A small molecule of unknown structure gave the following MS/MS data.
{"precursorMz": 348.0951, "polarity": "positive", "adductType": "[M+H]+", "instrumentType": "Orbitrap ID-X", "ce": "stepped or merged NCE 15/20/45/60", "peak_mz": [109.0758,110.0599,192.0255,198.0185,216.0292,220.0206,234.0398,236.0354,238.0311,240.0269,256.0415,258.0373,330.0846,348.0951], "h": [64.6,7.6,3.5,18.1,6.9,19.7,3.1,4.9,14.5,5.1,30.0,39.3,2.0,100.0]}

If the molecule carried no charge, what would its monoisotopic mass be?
347.0882
m/z 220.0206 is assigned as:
C11H4F2NO2+
Determine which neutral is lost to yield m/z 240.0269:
C6H8N2
Based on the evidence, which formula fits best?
C17H12F3N3O2
Structure, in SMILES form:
Cc1ccnc(NC(=O)c2c[nH]c3c(C(F)(F)F)cccc3c2=O)c1
